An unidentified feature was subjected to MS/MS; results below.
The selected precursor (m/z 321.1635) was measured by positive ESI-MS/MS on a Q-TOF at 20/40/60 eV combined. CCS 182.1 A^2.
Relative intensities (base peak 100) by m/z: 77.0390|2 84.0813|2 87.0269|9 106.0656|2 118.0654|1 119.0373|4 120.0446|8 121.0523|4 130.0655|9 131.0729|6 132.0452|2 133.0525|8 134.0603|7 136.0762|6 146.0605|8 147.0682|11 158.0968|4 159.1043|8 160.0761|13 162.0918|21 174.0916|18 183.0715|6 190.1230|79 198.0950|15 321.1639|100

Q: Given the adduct [M+H]+, what is the neutral mass? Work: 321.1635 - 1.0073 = 320.1562 Da.
How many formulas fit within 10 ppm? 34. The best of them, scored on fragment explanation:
C17H24N2O2S +1.2 ppm, 94%
C10H21FN8OS +6.0 ppm, 82%
C8H23F2N6O3P +7.8 ppm, 66%
C17H21FN2O3 +8.1 ppm, 86%
The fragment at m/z 198.0950 argues against C17H21FN2O3, since only C17H24N2O2S gives a fit, namely C10H16NOS+.
Record: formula C17H24N2O2S; mass accuracy +1.2 ppm; RDBE 7; chosen by fragment support.
Key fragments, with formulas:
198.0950 C10H16NOS+, loss of C7H9NO
190.1230 C12H16NO+, loss of C5H9NOS
174.0916 C11H12NO+, loss of C6H13NOS
162.0918 C10H12NO+, loss of C7H13NOS
160.0761 C10H10NO+, loss of C7H15NOS
The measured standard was N-[1-(2-methoxyphenyl)piperidin-3-yl]-1-(methylsulfanyl)cyclopropane-1-carboxamide (C17H24N2O2S), SMILES COc1ccccc1N1CCCC(NC(=O)C2(SC)CC2)C1.
Some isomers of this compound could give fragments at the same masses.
